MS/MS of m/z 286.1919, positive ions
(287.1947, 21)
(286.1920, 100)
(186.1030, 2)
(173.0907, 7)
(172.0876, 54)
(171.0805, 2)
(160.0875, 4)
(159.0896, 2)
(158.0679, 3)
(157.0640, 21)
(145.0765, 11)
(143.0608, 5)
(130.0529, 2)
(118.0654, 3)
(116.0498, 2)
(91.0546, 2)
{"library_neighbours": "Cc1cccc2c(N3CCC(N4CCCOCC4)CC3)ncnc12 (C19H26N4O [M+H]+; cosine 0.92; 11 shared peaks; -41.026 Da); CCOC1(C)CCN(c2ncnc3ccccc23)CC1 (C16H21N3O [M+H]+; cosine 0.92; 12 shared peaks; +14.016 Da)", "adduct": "[M+H]+", "neutral_mass": "285.1841", "candidate_formulas": "C17H23N3O (+1.8 ppm), C14H24FN3O2 (-2.2 ppm), C7H24FN9S (-4.6 ppm), C11H25F2N3O3 (-6.2 ppm); 10 CHNOPSFCl formulas within 10 ppm", "formula": "C17H23N3O", "precursor_ion": "C17H24N3O+", "fragments": "172.0876 C10H10N3+, 145.0765 C9H9N2+, 143.0608 C9H7N2+", "smiles": "COC1CCN(c2ncnc3c(C)cccc23)CC1(C)C", "instrument": "Bruker timsTOF Pro 2", "collision_energy": "20/40/60 eV combined", "ccs": "167.1"}
